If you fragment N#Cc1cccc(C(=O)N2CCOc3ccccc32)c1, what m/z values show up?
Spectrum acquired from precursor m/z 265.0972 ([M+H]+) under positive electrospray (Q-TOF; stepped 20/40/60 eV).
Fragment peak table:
130.029: 100; 102.034: 74; 265.097: 28; 75.023: 8; 76.019: 3
Collision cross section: 160.6
